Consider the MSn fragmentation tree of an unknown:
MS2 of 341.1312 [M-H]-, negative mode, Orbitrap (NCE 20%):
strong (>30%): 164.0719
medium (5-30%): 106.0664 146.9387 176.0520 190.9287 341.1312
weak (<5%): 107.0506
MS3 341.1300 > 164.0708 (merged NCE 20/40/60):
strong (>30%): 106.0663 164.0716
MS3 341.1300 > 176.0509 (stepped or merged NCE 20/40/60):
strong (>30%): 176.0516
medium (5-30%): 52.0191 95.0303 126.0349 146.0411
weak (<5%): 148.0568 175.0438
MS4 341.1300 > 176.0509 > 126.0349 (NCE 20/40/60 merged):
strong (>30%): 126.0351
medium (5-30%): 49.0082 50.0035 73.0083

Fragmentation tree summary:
C19H18FN2O3- -(C10H8FNO)-> C9H10NO2-
Question: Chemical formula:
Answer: C19H19FN2O3
Question: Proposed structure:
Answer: Cc1ccccc1OCC(=O)NC1CC(=O)N(c2ccc(F)cc2)C1
